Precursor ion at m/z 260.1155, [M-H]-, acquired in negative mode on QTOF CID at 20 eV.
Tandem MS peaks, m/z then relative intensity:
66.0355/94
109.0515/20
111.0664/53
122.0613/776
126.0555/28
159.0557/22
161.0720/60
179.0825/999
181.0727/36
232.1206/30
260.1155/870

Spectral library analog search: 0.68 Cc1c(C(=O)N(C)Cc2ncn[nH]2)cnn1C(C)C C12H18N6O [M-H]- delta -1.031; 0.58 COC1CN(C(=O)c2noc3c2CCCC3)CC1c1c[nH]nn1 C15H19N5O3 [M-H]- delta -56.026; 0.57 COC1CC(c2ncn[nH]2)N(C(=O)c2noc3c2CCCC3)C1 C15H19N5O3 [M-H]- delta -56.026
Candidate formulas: C12H15N5O2 (+0.8 ppm), C7H18F3N5S (-2.8 ppm), C9H19ClF3N3 (+3.1 ppm), C7H16ClN9 (+4.0 ppm), C6H17F2N5O4 (-8.0 ppm); 11 CHNOPSFCl formulas within 10 ppm
What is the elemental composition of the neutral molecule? C12H15N5O2
Product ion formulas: 232.1206 C11H14N5O-; 179.0825 C9H11N2O2-; 161.0720 C9H9N2O-; 122.0613 C7H8NO-; 111.0664 C4H7N4-; 66.0355 C4H4N-
Give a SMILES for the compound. CN(Cc1nnc[nH]1)C(=O)c1onc2c1CCCC2
Identified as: N-methyl-N-[(4H-1,2,4-triazol-3-yl)methyl]-4,5,6,7-tetrahydro-2,1-benzoxazole-3-carboxamide
